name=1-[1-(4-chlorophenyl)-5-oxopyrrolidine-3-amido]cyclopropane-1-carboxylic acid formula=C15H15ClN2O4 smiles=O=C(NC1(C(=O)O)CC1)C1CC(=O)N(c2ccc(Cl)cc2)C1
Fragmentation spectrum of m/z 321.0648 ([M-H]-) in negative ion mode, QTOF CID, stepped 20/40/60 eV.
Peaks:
100.040,159 = C4H6NO2-
109.017,200
126.012,248 = C6H5ClN-
138.056,1000 = C7H8NO2-
150.055,179 = C8H8NO2-
182.046,450 = C8H8NO4-
194.046,725 = C9H8NO4-
321.064,716 = C15H14ClN2O4-
Ion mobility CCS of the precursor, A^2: 185.7
